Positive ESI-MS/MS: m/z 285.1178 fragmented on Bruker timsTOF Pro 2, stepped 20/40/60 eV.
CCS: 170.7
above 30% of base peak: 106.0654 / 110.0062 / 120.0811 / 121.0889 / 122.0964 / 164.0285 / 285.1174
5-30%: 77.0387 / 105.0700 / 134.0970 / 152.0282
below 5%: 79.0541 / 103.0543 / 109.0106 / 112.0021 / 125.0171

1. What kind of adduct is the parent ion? [M+H]+
2. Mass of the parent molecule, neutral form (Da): 284.1096
3. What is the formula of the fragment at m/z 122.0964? C8H12N+
4. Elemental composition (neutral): C15H16N4S
5. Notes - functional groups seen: aniline nitrogen; benzene ring; thiophene
6. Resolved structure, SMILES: Cc1ccc(C)c(NCc2nc(-c3cccs3)n[nH]2)c1
